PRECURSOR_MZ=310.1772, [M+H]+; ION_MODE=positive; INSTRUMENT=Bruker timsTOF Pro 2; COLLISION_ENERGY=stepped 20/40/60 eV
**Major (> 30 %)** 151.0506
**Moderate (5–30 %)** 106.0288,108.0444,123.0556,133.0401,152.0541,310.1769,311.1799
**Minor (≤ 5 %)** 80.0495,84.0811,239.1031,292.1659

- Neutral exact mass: 309.1689
- Which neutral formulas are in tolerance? C18H22F3N (-1.7 ppm), C15H23N3O4 (+3.5 ppm), C13H25F2N3OS (+4.2 ppm), C13H20FN7O (-4.6 ppm), C14H26F2NO2P (+9.7 ppm); 22 CHNOPSFCl formulas within 10 ppm
- Molecular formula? C15H23N3O4
- Assigned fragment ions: 151.0506 C7H7N2O2+, 133.0401 C7H5N2O+, 123.0556 C6H7N2O+
- Index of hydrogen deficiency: 6
- Structure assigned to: 5-[6-(methoxymethyl)-2,2-dimethylmorpholine-4-carbonyl]-1-methyl-1H-pyrrole-3-carboxamide
- Proposed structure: COCC1CN(C(=O)c2cc(C(N)=O)cn2C)CC(C)(C)O1
